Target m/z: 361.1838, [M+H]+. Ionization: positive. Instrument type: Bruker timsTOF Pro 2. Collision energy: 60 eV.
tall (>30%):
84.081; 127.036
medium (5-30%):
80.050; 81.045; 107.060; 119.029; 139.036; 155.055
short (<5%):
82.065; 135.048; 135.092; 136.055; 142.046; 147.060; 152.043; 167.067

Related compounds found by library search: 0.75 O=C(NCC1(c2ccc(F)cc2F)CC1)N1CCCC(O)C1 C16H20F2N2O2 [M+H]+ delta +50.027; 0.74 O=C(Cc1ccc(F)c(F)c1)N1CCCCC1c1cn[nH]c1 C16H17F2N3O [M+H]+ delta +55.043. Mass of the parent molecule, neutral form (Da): 360.1762. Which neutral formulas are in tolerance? C19H22F2N4O (+1.0 ppm), C14H20N10O2 (-1.5 ppm), C16H29ClN4OS (+4.1 ppm), C18H27ClF2N2O (-4.1 ppm), C11H21FN10O3 (-4.7 ppm); 62 CHNOPSFCl formulas within 10 ppm. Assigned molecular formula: C19H22F2N4O. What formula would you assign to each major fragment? 155.055 C8H7F2N+; 139.036 C8H5F2+; 127.036 C7H5F2+; 119.029 C8H4F+; 107.060 C6H7N2+; 84.081 C5H10N+; 81.045 C4H5N2+; 80.050 C5H6N+. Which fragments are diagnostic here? 84.081 = tetrahydropyridinium (piperidine type). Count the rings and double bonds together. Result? 10. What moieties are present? urea, benzene ring, piperidine, pyrazole, aryl fluoride. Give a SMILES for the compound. O=C(NCC1(c2ccc(F)cc2F)CC1)N1CCCCC1c1cn[nH]c1.
